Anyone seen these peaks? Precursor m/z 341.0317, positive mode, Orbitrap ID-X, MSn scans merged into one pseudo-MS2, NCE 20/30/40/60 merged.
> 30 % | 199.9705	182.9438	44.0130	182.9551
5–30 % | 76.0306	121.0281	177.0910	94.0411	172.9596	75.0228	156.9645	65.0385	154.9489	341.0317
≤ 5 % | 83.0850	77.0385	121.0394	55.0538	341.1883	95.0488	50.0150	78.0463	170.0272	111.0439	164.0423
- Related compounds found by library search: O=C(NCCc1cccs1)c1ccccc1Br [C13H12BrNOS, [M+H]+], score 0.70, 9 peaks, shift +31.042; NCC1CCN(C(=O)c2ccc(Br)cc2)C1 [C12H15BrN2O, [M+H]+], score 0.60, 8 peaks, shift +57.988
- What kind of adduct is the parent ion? [M+H]+
- Monoisotopic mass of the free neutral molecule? 340.0245
- Elemental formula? C14H17BrN2OS
- MS2 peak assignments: 199.9705 C7H7BrNO+, 182.9438 C7H4BrO+, 156.9645 C6H6Br+, 154.9489 C6H4Br+, 76.0306 C6H4+, 75.0228 C6H3+, 65.0385 C5H5+, 44.0130 CH2NO+
- Any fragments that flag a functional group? 77.0385 = phenyl
- Give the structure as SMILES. O=C(NC(=S)NC1CCCCC1)c1ccccc1Br
- Annotated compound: 2-bromo-N-(cyclohexylcarbamothioyl)benzamide
